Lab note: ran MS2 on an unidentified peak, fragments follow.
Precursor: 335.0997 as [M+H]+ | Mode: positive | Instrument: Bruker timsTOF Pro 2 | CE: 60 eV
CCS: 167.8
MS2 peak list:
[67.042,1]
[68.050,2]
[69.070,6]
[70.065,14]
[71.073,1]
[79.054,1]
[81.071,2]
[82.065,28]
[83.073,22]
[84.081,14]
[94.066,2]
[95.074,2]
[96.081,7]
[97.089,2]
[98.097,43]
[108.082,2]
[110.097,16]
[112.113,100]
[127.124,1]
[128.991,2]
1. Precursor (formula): C14H21ClFN2O2S+
2. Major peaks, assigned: 112.113 C7H14N+; 98.097 C6H12N+; 82.065 C5H8N+
3. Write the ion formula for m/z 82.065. C5H8N+
4. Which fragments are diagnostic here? 84.081 = tetrahydropyridinium (piperidine type)
5. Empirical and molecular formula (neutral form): C14H20ClFN2O2S
6. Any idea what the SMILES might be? CN1CCC(CN(C)S(=O)(=O)c2ccc(F)cc2Cl)CC1
7. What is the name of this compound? 2-chloro-4-fluoro-N-methyl-N-[(1-methylpiperidin-4-yl)methyl]benzene-1-sulfonamide
